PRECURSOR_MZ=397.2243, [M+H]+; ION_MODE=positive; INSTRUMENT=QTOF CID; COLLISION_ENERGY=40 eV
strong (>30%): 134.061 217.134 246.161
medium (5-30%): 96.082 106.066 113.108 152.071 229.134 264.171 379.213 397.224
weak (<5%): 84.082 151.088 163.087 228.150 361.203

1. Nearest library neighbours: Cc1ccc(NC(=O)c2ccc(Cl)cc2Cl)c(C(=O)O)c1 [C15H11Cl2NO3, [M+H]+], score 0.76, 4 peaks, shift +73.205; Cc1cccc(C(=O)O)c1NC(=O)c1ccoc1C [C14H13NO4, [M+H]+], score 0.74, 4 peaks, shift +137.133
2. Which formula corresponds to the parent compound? C22H28N4O3
3. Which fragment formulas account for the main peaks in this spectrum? 246.161 C14H20N3O+, 217.134 C13H17N2O+, 134.061 C8H8NO+
4. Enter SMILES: Cc1ccncc1CC(=O)NCC1(O)CCN(C(=O)Cc2cnccc2C)CC1
